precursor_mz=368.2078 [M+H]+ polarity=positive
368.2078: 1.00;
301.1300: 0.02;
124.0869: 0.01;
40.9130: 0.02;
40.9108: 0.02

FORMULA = C20H25N5O2
GROUPS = amide, urea, benzene ring, piperidine, imidazole
SMILES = O=C(NCc1ccc(C(=O)N2CCCCC2)cc1)N1CCn2cncc2C1
INSTRUMENT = Orbitrap ID-X
COLLISION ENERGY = NCE 20%
